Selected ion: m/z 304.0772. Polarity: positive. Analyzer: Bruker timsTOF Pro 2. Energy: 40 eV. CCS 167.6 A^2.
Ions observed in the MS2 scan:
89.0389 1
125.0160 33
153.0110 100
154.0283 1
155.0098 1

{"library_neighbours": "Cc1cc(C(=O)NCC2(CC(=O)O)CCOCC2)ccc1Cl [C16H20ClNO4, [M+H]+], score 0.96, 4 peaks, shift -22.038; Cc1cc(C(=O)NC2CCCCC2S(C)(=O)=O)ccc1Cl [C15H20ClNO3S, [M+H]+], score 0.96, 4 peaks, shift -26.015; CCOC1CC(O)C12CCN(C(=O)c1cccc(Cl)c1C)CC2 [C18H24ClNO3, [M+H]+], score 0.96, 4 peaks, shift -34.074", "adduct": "[M+H]+", "neutral_mass": "303.0696", "formula": "C13H18ClNO3S", "fragments": "153.0110 C8H6ClO+; 125.0160 C7H6Cl+", "groups": "amide; sulfone; benzene ring; aryl chloride", "smiles": "Cc1ccc(C(=O)NCC(C)(C)S(C)(=O)=O)cc1Cl"}
